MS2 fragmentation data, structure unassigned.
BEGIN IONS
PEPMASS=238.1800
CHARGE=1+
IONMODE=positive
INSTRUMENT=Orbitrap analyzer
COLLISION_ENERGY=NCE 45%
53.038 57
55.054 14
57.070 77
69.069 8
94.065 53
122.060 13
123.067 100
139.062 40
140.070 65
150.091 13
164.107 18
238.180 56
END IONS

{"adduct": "[M+H]+", "formula": "C14H23NO2", "smiles": "Cc1cc(CC(C)CC(C)(C)C)n(O)c(=O)c1", "name": "Piroctone"}
